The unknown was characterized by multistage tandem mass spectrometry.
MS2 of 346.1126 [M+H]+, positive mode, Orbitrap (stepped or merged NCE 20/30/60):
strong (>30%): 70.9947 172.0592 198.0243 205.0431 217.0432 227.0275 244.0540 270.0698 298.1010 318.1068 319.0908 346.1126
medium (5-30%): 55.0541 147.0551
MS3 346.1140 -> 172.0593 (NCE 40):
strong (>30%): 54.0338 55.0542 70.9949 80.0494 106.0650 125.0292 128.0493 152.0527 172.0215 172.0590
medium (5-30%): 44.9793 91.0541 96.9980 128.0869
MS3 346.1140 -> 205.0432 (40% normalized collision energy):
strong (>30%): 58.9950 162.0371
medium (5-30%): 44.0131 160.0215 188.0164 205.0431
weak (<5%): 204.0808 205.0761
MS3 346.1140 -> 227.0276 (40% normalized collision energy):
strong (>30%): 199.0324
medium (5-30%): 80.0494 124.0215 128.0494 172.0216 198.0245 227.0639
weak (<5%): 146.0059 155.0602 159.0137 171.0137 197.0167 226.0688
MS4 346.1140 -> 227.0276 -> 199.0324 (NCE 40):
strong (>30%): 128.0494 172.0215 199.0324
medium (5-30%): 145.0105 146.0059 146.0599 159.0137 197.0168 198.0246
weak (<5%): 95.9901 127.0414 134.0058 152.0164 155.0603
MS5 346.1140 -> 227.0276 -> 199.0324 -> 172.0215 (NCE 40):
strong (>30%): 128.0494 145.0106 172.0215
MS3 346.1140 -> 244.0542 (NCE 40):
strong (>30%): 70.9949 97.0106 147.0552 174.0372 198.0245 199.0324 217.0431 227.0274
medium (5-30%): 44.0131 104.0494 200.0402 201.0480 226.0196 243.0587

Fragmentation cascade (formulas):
C16H17FN5OS+ -(C6H8FN3)-> C10H9N2OS+
1. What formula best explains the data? C16H16FN5OS
2. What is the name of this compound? 3-{4-[1-(4-fluorobutyl)-1H-1,2,3-triazol-4-yl]-1,3-thiazol-2-yl}benzamide
3. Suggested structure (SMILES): c1(-c2cccc(C(N)=O)c2)nc(-c2cn(CCCCF)nn2)cs1
